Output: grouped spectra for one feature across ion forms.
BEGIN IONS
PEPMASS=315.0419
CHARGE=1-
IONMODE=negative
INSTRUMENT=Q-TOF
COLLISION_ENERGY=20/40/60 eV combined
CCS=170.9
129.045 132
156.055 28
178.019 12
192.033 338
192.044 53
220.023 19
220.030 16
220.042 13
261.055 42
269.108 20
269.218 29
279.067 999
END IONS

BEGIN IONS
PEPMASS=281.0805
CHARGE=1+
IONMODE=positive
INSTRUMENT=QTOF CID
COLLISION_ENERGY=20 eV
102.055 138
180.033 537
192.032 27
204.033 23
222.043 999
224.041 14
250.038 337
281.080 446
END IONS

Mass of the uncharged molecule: 280.0725 from 315.0419 as [M+Cl]-, 280.0732 from 281.0805 as [M+H]+.
- Elemental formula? C12H13ClN4O2
- Write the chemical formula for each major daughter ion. from the [M+H]+ precursor, 250.038 C11H9ClN3O2+; 222.043 C10H9ClN3O+; 180.033 C8H7ClN3+; 102.055 C4H8NO2+
- Compound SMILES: CNC(=O)C(O)CNc1ccc2cc(Cl)cnc2n1
- Best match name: 3-[(6-chloro-1,8-naphthyridin-2-yl)amino]-2-hydroxy-N-methylpropanamide
